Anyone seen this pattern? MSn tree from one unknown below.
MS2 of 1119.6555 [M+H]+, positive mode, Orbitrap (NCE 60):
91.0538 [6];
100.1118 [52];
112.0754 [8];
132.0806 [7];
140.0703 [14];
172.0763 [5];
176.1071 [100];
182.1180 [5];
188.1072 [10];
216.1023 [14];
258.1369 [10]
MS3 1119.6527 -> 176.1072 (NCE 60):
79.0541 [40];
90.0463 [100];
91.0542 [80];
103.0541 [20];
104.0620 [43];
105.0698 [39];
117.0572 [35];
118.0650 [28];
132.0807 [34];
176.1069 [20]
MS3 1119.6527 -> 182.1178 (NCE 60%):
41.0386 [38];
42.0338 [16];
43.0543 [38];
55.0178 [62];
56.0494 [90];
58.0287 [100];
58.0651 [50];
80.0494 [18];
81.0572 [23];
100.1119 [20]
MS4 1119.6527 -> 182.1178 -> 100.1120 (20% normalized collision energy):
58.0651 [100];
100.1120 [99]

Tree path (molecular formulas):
C60H91N6O14+ -(C49H77N5O13)-> C11H14NO+
Q: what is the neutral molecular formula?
C60H90N6O14
Give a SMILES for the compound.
CC(C)CC1C(=O)OC(Cc2ccc(N3CCOCC3)cc2)C(=O)N(C)C(CC(C)C)C(=O)OC(C)C(=O)N(C)C(CC(C)C)C(=O)OC(Cc2ccc(N3CCOCC3)cc2)C(=O)N(C)C(CC(C)C)C(=O)OC(C)C(=O)N1C
Putative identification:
Emodepside
